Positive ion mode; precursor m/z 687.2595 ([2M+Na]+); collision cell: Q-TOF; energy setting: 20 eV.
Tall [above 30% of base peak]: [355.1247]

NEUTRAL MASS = 332.1348
FORMULA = C15H19F3N2O3
